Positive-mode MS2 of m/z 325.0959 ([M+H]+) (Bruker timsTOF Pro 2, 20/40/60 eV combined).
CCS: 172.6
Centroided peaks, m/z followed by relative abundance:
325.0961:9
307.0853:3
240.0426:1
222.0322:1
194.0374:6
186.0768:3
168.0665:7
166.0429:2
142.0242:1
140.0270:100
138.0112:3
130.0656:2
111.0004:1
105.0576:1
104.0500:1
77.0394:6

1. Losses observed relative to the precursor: H2O (water) to 307.0853
2. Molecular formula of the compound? C15H17ClN2O4
3. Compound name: 3-{[1-(2-chlorophenyl)-5-oxopyrrolidin-3-yl]formamido}-2-methylpropanoic acid
4. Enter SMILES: CC(CNC(=O)C1CC(=O)N(c2ccccc2Cl)C1)C(=O)O
